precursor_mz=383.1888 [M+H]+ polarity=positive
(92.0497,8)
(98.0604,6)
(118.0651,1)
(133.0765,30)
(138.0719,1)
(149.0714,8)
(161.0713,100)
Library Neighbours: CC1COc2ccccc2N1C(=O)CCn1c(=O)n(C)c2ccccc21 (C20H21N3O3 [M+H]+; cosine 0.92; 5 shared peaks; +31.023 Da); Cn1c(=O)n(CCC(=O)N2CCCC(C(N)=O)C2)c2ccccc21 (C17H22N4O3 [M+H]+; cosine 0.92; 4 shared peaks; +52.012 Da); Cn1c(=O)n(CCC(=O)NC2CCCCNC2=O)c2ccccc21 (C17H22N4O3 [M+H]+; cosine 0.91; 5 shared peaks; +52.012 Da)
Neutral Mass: 382.1805
Candidate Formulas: C22H27N2O2P (+1.3 ppm), C21H23FN4O2 (+2.7 ppm), C16H32ClN2O4P (+7.1 ppm), C16H26N6O3S (+7.4 ppm); 75 CHNOPSFCl formulas within 10 ppm
Formula: C21H23FN4O2
Precursor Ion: C21H24FN4O2+
Rdbe: 12
Smiles: c1ccc(C2CNCCN2C(=O)CCn2c(=O)n(C)c3ccccc32)cc1F
Instrument: Bruker timsTOF Pro 2
Collision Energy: 60 eV
Ccs: 189.9
